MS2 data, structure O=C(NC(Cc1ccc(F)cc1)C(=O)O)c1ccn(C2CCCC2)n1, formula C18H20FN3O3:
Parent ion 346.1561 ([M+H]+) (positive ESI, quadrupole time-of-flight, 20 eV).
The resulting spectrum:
| m/z | rel. int. | ion |
|---|---|---|
| 95.024 | 5 | C4H3N2O+ |
| 138.072 | 8 | C8H9FN+ |
| 163.087 | 100 |  |
| 181.098 | 6 |  |
| 232.089 | 3 | C12H11FN3O+ |
| 300.151 | 46 | C17H19FN3O+ |
| 346.157 | 20 | C18H21FN3O3+ |
Collision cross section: 180.2
